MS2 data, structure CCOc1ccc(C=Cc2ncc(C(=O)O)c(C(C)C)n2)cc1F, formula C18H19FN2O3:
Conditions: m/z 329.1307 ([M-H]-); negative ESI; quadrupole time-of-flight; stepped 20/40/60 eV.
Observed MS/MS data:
Strong: 227.0635 228.0706 257.1099 285.1415. Medium: 162.0363 207.0568 214.0553 241.0788 243.0942 255.0940 256.1015 329.1311. Weak: 135.0250 213.0475.
